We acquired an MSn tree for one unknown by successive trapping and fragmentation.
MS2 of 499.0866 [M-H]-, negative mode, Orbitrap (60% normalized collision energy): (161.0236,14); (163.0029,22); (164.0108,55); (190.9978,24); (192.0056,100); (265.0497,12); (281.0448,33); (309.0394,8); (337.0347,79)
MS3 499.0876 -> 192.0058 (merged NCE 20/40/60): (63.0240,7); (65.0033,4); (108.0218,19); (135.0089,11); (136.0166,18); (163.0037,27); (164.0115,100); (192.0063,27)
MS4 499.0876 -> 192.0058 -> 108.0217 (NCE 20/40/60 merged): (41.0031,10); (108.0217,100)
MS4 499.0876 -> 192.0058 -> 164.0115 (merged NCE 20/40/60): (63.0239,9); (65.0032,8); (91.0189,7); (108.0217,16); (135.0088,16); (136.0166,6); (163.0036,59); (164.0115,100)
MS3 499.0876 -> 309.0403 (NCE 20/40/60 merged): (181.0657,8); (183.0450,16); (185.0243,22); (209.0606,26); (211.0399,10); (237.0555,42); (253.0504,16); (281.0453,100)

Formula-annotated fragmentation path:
C24H19O12- -(C15H15O7)-> C9H4O5- -(C3O3)-> C6H4O2-
C24H19O12- -(C15H15O7)-> C9H4O5- -(CO)-> C8H4O4-
C24H19O12- -(C7H10O6)-> C17H9O6-
FORMULA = C24H20O12
NP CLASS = Shikimates and Phenylpropanoids / Coumarins / Simple coumarins
SMILES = O=c1ccc2ccc(Oc3cc4cc(O)c(OC5OC(CO)C(O)C(O)C5O)cc4oc3=O)cc2o1
NAME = demethyldaphnoretin-7-O-glucoside
REPORTED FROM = Daphne oleoides
